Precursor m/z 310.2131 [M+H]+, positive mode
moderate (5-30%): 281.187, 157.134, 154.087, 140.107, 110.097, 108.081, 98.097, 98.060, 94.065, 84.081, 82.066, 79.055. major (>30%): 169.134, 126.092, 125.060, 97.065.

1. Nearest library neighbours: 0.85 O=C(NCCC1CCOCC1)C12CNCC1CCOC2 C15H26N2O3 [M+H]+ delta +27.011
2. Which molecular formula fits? C16H27N3O3
3. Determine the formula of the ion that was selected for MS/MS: C16H28N3O3+
4. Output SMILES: CC1(C)CN(C(=O)C23CNCC2CCOC3)CC2(CNC2)O1
5. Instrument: Bruker timsTOF Pro 2
6. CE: 40 eV
7. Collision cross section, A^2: 137.2
